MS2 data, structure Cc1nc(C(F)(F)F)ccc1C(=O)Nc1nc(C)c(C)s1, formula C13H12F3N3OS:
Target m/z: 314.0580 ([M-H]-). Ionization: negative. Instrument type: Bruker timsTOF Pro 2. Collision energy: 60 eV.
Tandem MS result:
Product m/z: 68.9962; 90.0334; 115.0309; 140.0328; 160.0383; 185.0342; 186.0182; 228.0390
abundance: 0.29; 0.03; 0.02; 0.02; 1.00; 0.69; 0.02; 0.24
assignment: CF3-; C6H4N-; -; -; C7H5F3N-; C8H4F3N2-; C8H3F3NO-; -
